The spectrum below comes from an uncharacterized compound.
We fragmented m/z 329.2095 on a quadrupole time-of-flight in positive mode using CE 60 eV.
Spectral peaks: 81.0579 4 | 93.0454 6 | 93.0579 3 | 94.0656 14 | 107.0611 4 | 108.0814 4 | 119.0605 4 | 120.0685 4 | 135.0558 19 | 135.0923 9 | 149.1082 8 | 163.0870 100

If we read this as [M+H]+, the neutral should be 329.2095 - 1.0073 = 328.2022 Da.
24 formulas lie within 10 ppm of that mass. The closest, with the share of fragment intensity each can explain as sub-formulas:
C14H25FN6O2 -0.2 ppm, 100%
C15H29N4O2P -1.8 ppm, 100%
C17H24N6O +3.2 ppm, 100%
C14H28N6OS -7.0 ppm, 100%
Equal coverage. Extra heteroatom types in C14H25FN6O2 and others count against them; C17H24N6O stands (+3.2 ppm, RDBE 9).
Fragment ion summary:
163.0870 C9H11N2O+, loss of C8H14N4
135.0923 C8H11N2+, loss of C9H14N4O
135.0558 C7H7N2O+, loss of C10H18N4
120.0685 C7H8N2+, loss of C10H17N4O
108.0814 C7H10N+, loss of C10H15N5O
107.0611 C6H7N2+, loss of C11H18N4O
94.0656 C6H8N+, loss of C11H17N5O
93.0454 C5H5N2+, loss of C12H20N4O
81.0579 C5H7N+, loss of C12H18N5O
Substructures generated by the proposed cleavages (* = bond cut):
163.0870 *C(=O)c1c2c(nn1C)CCCC2
135.0923 *c1c2c(nn1C)CCCC2
120.0685 *c1c2c(nn1*)CCCC2
94.0656 *CC1CCCN(*)C1
The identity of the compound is Cn1nc2c(c1C(=O)N1CCCC(Cn3ccnn3)C1)CCCC2, formula C17H24N6O.
Mirror-image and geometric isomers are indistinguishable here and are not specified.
